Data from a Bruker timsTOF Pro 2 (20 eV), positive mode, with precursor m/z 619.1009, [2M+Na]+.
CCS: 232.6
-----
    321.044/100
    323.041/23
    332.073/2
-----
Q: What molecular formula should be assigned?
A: C13H15ClN2O2S
